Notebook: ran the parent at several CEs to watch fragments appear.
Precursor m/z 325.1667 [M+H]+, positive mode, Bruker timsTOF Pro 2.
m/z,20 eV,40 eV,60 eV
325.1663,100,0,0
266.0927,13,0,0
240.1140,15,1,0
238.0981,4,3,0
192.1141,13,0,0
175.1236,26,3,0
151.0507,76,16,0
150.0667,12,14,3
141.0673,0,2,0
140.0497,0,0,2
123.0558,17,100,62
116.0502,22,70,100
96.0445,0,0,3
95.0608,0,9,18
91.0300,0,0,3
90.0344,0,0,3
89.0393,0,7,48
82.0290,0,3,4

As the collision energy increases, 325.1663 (C18H21N4O2+) gives way to 116.0502 (C8H6N+) as the dominant ion.
What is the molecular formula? C18H20N4O2
What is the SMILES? c1(CN(CCC)C(=O)c2nc(C)c(C)[nH]c2=O)ccc(C#N)cc1
What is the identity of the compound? N-[(4-cyanophenyl)methyl]-5,6-dimethyl-3-oxo-N-propyl-3,4-dihydropyrazine-2-carboxamide
